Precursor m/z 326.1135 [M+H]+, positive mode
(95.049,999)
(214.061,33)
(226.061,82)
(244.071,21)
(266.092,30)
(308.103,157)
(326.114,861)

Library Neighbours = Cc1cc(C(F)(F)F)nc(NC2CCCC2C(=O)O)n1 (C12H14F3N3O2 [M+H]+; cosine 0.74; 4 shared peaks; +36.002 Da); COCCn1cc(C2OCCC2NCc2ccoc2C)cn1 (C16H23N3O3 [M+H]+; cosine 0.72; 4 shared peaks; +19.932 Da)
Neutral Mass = 325.1063
Candidate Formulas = C17H15N3O4 (-0.1 ppm), C13H19F3NO3P (+2.3 ppm), C12H18F3N3O2S (-2.9 ppm); 29 CHNOPSFCl formulas within 5 ppm
Formula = C17H15N3O4
Smiles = Cc1ccc(CC(=O)Nc2cccc(-n3ccc(C(=O)O)n3)c2)o1
Instrument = Orbitrap ID-X
Collision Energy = 20% (normalized)
